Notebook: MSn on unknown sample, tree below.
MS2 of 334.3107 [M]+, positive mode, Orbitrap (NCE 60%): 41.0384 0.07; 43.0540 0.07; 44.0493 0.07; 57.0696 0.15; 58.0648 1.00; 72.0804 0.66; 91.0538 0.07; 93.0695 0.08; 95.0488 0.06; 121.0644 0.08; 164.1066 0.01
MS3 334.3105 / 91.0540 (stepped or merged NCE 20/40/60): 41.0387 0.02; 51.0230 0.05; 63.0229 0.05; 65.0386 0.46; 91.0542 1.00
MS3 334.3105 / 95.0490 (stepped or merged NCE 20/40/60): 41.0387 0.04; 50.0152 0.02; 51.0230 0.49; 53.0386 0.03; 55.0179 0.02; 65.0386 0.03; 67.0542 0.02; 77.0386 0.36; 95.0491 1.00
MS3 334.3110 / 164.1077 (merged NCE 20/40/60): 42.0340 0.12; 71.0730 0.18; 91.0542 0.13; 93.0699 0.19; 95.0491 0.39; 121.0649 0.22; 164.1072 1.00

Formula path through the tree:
C22H40NO+, minus C15H33NO gives C7H7+
C22H40NO+, minus C16H33N gives C6H7O+
C22H40NO+, minus C12H26 gives C10H14NO+
Q: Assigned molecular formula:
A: C22H40NO+
Q: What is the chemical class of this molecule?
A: Benzenoids > Phenol ethers
Q: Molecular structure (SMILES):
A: CCCCCCCCCCCC[N+](C)(C)CCOc1ccccc1
Q: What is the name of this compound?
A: Domiphen
